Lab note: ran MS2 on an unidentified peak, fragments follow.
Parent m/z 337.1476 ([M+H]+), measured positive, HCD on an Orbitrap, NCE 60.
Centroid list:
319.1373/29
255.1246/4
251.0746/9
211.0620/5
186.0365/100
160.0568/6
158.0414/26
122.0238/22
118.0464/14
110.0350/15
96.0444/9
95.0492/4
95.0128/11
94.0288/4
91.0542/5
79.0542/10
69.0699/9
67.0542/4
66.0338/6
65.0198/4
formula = C16H18F2N4O2
smiles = O=C(Nc1cc(C2CCCC2)[nH]n1)c1ccc(OCC(F)F)nc1
